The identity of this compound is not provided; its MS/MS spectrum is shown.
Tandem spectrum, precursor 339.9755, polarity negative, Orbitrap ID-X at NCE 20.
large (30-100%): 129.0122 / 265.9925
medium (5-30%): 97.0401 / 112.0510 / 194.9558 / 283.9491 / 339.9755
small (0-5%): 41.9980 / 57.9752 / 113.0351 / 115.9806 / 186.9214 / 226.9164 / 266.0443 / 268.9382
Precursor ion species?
[M-H]-
Molecular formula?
C12H12BrN3O2S
Contained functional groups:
amide; thioether; benzene ring; aryl bromide
Putative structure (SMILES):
CCc1nnc(SCC(=O)Nc2cccc(Br)c2)o1
